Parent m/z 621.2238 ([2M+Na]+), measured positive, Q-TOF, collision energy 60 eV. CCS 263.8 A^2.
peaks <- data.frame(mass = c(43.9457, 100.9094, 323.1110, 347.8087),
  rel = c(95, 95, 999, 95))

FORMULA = C15H14FN5O
PRECURSOR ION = C30H28F2N10NaO2+
